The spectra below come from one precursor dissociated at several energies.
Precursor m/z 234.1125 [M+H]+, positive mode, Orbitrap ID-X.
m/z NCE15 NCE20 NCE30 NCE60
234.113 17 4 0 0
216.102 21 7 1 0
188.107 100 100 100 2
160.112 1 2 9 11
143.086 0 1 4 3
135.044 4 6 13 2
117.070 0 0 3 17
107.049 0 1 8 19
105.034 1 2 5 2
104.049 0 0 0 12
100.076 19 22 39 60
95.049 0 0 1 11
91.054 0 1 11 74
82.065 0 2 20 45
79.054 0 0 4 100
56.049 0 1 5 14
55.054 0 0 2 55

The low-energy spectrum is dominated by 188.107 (C12H14NO+), the high-energy spectrum by 79.054 (C6H7+).
{"formula": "C13H15NO3", "smiles": "O=C(O)C(c1ccccc1)N1CCCCC1=O", "name": "2-(2-oxopiperidin-1-yl)-2-phenylacetic acid"}
